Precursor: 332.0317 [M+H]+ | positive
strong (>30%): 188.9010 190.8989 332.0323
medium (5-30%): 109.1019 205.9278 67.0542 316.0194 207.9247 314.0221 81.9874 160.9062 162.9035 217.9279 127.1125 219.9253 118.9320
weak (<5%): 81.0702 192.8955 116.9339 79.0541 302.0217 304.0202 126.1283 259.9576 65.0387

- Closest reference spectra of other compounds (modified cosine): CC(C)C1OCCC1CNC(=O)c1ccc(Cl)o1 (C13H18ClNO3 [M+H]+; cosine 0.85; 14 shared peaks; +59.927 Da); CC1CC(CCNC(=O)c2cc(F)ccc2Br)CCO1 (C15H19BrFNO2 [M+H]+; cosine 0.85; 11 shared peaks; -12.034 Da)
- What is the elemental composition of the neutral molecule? C13H18BrNO2S
- Precursor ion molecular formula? C13H19BrNO2S+
- Assign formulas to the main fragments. 205.9278 C5H5BrNOS+, 188.9010 C5H2BrOS+, 109.1019 C8H13+
- Notes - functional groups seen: amide; thiophene; aryl bromide
- Tentative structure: c1(Br)csc(C(=O)NCCCC2CCCCO2)c1
- Instrument: Bruker timsTOF Pro 2
- Collision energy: 20/40/60 eV combined
- CCS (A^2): 168.8
